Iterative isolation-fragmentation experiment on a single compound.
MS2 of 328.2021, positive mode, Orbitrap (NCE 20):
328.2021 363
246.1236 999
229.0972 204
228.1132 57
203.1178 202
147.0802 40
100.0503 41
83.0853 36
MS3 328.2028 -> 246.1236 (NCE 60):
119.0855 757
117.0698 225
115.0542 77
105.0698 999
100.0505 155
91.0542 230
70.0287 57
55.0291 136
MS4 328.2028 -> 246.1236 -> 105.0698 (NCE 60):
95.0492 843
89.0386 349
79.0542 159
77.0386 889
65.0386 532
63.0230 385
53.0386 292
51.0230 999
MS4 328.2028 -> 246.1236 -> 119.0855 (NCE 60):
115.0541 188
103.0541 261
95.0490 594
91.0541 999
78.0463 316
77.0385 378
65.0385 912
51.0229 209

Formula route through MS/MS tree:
C19H26N3O2+ -(C6H10)-> C13H16N3O2+ -(C5H7N3O2)-> C8H9+
C19H26N3O2+ -(C6H10)-> C13H16N3O2+ -(C4H5N3O2)-> C9H11+
Give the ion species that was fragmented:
[M+H]+
State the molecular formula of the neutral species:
C19H25N3O2
Molecular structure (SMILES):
Cc1cccc(CCc2nc(CC(=O)NC3CCCCC3)no2)c1
Best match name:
N-cyclohexyl-2-{5-[2-(3-methylphenyl)ethyl]-1,2,4-oxadiazol-3-yl}acetamide
